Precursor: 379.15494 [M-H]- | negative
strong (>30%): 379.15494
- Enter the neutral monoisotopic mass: 380.1624
- Formula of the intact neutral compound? C23H24O5
- Degrees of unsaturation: 12
- MS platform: Orbitrap ID-X
- Energy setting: NCE 20%
